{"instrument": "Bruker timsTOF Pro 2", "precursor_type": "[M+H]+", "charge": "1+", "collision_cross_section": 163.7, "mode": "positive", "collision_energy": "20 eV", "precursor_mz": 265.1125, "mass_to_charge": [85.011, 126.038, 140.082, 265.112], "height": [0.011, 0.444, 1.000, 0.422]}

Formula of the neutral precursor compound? C12H16N4OS. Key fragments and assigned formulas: 140.082 C6H10N3O+, 126.038 C6H8NS+. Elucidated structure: COc1nc(C)cc(NCc2sc(C)nc2C)n1.
